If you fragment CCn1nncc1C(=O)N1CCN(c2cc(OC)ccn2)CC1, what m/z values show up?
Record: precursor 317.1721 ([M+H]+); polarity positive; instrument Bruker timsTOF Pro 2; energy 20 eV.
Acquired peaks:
96.0454 6; 151.0874 20; 177.1030 6; 194.1298 35; 220.1092 19; 289.1669 12; 317.1730 100
